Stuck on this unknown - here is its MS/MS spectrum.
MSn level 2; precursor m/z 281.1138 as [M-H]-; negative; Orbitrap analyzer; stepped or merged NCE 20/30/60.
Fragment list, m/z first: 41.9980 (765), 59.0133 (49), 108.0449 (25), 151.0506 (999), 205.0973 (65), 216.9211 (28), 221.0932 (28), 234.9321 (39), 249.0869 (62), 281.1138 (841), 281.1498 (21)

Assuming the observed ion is [M-H]-, M is 281.1138 + 1.0073 = 282.1211 Da.
At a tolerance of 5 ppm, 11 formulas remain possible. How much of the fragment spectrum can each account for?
C11H20F2N2O2S -1.0 ppm, 44%
C8H19ClN6O3 +1.3 ppm, 44%
C13H18N2O5 -1.8 ppm, 95%
C13H18N2O5 accounts for the largest share of fragment intensity and is selected (-1.8 ppm, RDBE 6).
Peak-by-peak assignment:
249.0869 C12H13N2O4-, loss of methanol (CH4O)
205.0973 C11H13N2O2-, loss of C2H4O3
151.0506 C7H7N2O2-, loss of C6H10O3
59.0133 C2H3O2-, loss of C11H14N2O3; acetate or sugar cross-ring ion
41.9980 CNO-, loss of C12H17NO4; cyanate
Suggested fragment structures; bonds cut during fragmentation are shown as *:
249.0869 *CC(C)(CC(=O)O)NC(=O)c1ccc(=O)n(C)c1
205.0973 *CC(C)(C*)NC(=O)c1ccc(=O)n(C)c1
151.0506 *NC(=O)c1ccc(=O)n(C)c1
59.0133 *CC(=O)O
What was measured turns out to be COCC(C)(CC(=O)O)NC(=O)c1ccc(=O)n(C)c1, i.e. C13H18N2O5.
